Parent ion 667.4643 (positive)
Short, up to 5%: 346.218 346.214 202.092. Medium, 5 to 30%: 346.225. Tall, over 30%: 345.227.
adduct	[2M+Na]+
formula	C17H30N4O2
fragments	345.227 C17H30N4NaO2+
instrument	Bruker timsTOF Pro 2
collision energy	40 eV
ccs	269.0
